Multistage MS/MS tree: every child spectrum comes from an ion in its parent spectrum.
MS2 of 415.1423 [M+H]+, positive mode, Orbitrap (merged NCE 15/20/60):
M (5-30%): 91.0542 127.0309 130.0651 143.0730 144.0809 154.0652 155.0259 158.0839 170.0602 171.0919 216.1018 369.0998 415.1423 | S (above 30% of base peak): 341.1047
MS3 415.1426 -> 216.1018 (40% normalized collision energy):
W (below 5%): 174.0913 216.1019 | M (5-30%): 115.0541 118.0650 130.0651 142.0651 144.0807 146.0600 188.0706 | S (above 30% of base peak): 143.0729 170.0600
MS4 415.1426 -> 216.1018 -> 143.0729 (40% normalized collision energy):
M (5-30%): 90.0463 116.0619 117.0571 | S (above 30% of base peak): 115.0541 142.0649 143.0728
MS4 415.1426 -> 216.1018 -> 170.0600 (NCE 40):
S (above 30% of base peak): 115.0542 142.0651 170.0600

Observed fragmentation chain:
C22H24ClN2O4+ -(C9H10ClNO2)-> C13H14NO2+ -(C3H5O2)-> C10H9N+
C22H24ClN2O4+ -(C9H10ClNO2)-> C13H14NO2+ -(C2H6O)-> C11H8NO+
- Neutral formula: C22H23ClN2O4
- What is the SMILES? CCOC(=O)C(Cc1c[nH]c2ccccc12)NC(=O)COc1ccc(Cl)c(C)c1
